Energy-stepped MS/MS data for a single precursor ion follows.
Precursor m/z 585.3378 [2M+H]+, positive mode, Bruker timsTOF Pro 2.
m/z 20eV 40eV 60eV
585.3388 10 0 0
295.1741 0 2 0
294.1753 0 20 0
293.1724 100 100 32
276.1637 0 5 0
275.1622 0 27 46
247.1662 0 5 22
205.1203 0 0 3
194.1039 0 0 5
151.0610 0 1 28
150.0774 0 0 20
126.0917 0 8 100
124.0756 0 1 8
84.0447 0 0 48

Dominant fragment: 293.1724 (C13H21N6O2+) at low energy, 126.0917 (C7H12NO+) at high energy.
- What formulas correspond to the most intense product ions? 293.1724 C13H21N6O2+, 275.1622 C13H19N6O+, 247.1662 C12H19N6+, 151.0610 C6H7N4O+, 150.0774 C6H8N5+, 126.0917 C7H12NO+, 84.0447 C4H6NO+
- Molecular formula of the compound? C13H20N6O2
- What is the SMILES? CC(C)N1CCC(NC(=O)c2nc3n(n2)CCCN3)C1=O
